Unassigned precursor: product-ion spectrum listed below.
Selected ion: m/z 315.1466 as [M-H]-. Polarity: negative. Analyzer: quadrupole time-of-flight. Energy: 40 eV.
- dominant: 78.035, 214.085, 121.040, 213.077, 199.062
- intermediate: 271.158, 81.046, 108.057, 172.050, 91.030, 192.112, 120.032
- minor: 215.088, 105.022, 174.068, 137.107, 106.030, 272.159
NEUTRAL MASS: 316.1535
PRECURSOR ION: C16H19N4O3-
FRAGMENTS: 271.158 C15H19N4O-; 213.077 C11H9N4O-; 199.062 C10H7N4O-; 121.040 C6H5N2O-; 78.035 C5H4N-
NEUTRAL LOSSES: CO2 (carbon dioxide) to 271.158
FORMULA: C16H20N4O3
RDBE: 9
GROUPS: carboxylic acid; amide; pyridine; pyrazole
SMILES: Cn1cc(C(NC(=O)c2cccc(C(=O)O)n2)C(C)(C)C)cn1
